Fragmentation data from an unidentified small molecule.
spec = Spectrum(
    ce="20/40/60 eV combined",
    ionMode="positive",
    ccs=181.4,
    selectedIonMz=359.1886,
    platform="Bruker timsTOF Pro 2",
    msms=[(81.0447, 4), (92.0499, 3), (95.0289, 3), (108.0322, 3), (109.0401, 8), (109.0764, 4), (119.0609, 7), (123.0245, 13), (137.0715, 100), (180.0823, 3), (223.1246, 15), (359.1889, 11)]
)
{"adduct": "[M+H]+", "neutral_mass": "358.1805", "precursor_ion": "C19H24FN4O2+", "fragments": "223.1246 C12H16FN2O+, 137.0715 C7H9N2O+, 123.0245 C7H4FO+, 119.0609 C7H7N2+, 109.0401 C5H5N2O+", "formula": "C19H23FN4O2", "rdbe": "10", "groups": "amide; benzene ring; pyrazole; aryl fluoride", "smiles": "CCCc1[nH]ncc1C(=O)N1CCCN(C(=O)c2ccc(F)cc2)CC1", "name": "1-(4-fluorobenzoyl)-4-(5-propyl-1H-pyrazole-4-carbonyl)-1,4-diazepane"}
